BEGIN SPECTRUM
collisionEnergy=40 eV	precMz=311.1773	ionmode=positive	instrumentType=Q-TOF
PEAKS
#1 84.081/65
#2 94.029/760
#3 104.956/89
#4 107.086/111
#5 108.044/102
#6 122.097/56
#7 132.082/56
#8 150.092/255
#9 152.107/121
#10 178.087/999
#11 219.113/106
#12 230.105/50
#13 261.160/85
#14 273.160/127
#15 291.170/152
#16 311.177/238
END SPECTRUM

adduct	[M+H]+
formula	C16H23FN2O3
groups	amide; phenol; alcohol; pyridine; piperidine
smiles	O=C(c1cc(O)nc(CC(C)C)c1)N1CCCC(F)(CO)C1
